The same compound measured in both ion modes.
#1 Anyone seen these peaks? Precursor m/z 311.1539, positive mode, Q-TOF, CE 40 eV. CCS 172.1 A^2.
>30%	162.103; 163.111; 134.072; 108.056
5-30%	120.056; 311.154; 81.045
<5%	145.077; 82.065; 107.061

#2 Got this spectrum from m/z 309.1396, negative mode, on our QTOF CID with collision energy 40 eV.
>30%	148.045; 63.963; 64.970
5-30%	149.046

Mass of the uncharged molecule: 310.1466 from 311.1539 as [M+H]+; 310.1469 from 309.1396 as [M-H]-.
So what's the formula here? C14H22N4O2S
Determine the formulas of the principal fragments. from the [M-H]- precursor, 148.045 C5H10NO2S-, 64.970 HO2S-, 63.963 O2S-
Structure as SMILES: c1cncc(N2CCCC(S(=O)(=O)NC3CCCC3)C2)n1
